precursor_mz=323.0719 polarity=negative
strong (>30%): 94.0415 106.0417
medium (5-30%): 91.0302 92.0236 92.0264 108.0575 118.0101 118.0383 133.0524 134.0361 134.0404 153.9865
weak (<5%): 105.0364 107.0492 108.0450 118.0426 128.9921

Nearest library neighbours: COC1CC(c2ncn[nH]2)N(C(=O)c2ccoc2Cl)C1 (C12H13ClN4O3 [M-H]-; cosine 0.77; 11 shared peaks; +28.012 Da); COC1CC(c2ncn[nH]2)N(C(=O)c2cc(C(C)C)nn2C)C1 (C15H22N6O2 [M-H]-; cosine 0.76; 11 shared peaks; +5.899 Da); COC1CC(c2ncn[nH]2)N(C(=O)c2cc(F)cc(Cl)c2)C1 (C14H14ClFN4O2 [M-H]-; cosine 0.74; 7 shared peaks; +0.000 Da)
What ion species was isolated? [M-H]-
Formulas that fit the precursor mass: C14H14ClFN4O2 (+0.8 ppm), C8H18F2N2O7S (-3.4 ppm), C15H17O6P (+9.0 ppm); 87 CHNOPSFCl formulas within 10 ppm
State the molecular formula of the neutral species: C14H14ClFN4O2
Lost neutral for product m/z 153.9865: C7H11N3O2
What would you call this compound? 5-[(2S,4R)-1-(3-chloro-4-fluorobenzoyl)-4-methoxypyrrolidin-2-yl]-1H-1,2,4-triazole
Inferred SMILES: COC1CC(c2ncn[nH]2)N(C(=O)c2ccc(F)c(Cl)c2)C1
Instrument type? Bruker timsTOF Pro 2
Collision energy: 60 eV
CCS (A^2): 172.8
